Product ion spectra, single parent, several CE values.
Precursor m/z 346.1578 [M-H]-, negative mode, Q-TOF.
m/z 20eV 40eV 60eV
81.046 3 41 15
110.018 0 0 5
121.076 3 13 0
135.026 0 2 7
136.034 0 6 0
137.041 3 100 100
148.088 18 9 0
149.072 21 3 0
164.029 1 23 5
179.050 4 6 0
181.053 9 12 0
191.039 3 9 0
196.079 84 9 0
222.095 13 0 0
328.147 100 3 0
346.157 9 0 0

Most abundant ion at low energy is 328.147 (C18H19FN3O2-); at high energy it is 137.041 (C8H6FO-).
1. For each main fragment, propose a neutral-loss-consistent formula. 328.147 C18H19FN3O2-, 222.095 C12H13FNO2-, 196.079 C10H11FNO2-, 149.072 C8H9N2O-, 148.088 C8H10N3-, 137.041 C8H6FO-, 121.076 C7H9N2-, 81.046 C4H5N2-
2. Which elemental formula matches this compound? C18H22FN3O3
3. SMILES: COc1ccc(CCC(=O)NC2CC(O)C2n2cc(C)cn2)cc1F
